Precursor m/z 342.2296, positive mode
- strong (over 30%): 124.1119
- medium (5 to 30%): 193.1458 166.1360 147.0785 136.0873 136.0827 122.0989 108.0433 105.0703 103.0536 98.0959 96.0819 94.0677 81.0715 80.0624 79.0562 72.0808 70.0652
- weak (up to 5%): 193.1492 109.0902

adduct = [M+H]+
candidate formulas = C19H27N5O (+2.2 ppm), C15H32FNO6 (+2.8 ppm), C14H27F4N5 (+6.1 ppm), C13H32ClN5O3 (+8.7 ppm), C12H32N5O4P (+9.2 ppm); 17 CHNOPSFCl formulas within 10 ppm
formula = C19H27N5O
smiles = C(=O)(NCCc1ccccc1)C(C)N1CCCC(Cn2cncn2)C1
instrument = Bruker timsTOF Pro 2
collision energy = 60 eV
ccs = 185.4
